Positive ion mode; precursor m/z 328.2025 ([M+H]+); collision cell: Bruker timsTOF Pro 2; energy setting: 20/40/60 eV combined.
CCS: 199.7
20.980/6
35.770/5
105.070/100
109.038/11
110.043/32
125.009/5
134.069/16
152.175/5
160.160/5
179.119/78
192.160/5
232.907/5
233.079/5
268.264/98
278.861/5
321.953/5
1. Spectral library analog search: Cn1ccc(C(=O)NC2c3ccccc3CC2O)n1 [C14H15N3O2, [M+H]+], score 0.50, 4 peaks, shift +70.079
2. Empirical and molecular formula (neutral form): C19H25N3O2
3. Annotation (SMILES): C(CC)(CC)n1nc(C(=O)NC2CCOc3ccccc32)cc1C
